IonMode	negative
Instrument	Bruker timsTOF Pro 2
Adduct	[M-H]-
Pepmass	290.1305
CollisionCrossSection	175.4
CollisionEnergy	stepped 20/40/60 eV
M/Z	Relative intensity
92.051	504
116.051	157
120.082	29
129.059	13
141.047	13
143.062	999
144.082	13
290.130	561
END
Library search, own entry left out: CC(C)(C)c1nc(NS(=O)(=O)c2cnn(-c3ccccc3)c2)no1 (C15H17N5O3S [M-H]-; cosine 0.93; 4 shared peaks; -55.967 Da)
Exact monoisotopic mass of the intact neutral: 291.1372
Suggest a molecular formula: C18H17N3O
Major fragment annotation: 143.062 C9H7N2-, 116.051 C8H6N-, 92.051 C6H6N-
Total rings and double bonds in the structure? 12
Proposed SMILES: CCc1ccccc1NC(=O)c1cnn(-c2ccccc2)c1
